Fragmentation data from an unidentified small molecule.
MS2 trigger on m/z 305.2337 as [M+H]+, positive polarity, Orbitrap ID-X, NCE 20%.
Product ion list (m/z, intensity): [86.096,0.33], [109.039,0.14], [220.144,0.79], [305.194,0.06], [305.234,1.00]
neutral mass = 304.2263
neutral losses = C5H11N (piperidine) to 220.144
formula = C17H28N4O
rdbe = 6
groups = amide, tertiary amine, piperidine, pyrazole
smiles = n1cc(C(=O)NCC2(N3CCCCC3)CCCCC2)c(C)[nH]1
